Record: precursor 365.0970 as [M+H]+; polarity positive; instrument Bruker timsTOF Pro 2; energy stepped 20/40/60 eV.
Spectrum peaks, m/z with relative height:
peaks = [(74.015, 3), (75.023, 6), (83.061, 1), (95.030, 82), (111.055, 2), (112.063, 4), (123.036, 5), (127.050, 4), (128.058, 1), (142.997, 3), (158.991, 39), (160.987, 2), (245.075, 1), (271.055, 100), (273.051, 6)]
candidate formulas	C17H17FN2O4S (+1.1 ppm), C22H17ClO3 (+8.5 ppm), C13H13FN8O2S (+8.5 ppm), C11H24O9S2 (+9.7 ppm), C18H8N10 (-9.9 ppm); 138 CHNOPSFCl formulas within 10 ppm
formula	C17H17FN2O4S
fragments	271.055 C11H12FN2O3S+, 158.991 C6H4FO2S+, 127.050 C5H7N2O2+, 95.030 C6H4F+, 75.023 C6H3+
groups	sulfonamide, carbamate, benzene ring, piperazine, aryl fluoride
smiles	O=C(Oc1ccccc1)N1CCN(S(=O)(=O)c2ccc(F)cc2)CC1
